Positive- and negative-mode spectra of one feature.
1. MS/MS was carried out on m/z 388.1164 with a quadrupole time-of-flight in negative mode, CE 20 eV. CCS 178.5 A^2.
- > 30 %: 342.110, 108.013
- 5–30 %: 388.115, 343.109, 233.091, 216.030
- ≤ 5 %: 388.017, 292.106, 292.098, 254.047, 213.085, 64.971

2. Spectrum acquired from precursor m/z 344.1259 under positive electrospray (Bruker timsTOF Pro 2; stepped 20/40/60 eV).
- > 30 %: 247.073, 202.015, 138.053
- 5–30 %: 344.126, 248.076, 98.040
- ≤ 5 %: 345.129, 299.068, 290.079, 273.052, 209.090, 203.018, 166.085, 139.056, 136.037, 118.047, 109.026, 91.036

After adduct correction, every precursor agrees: 343.1182 from 388.1164 as [M+HCOO]-, 343.1186 from 344.1259 as [M+H]+.
Question: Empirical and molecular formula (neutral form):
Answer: C12H20F3N3O3S
Question: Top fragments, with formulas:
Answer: from the [M+H]+ precursor, 290.079 C8H15F3N3O3S+, 273.052 C8H12F3N2O3S+, 247.073 C7H14F3N2O2S+, 202.015 C5H7F3NO2S+, 138.053 C5H7F3N+
Question: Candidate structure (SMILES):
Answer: CN(C)S(=O)(=O)C1CN(C(=O)NC2CCC2)CC1C(F)(F)F
